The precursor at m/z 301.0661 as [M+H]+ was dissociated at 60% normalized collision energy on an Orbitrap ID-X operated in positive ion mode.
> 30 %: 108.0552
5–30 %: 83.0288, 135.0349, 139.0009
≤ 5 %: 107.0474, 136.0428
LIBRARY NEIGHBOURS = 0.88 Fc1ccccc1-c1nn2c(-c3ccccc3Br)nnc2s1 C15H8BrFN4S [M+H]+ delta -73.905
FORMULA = C13H9FN6S
NAME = 6-(3-fluorophenyl)-3-(3-methyl-1H-pyrazol-5-yl)[1,2,4]triazolo[3,4-b][1,3,4]thiadiazole
SMILES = Cc1cc(-c2nnc3sc(-c4cccc(F)c4)nn23)n[nH]1
